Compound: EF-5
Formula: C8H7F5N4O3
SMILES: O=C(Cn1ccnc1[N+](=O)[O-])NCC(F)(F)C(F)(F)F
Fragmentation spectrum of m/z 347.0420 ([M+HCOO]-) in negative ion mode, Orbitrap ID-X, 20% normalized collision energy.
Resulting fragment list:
45.9931: 100% (NO2-) / 125.0466: 82% (C4H5N4O-)
126.0500: 26% / 301.0356: 16% (C8H6F5N4O3-)
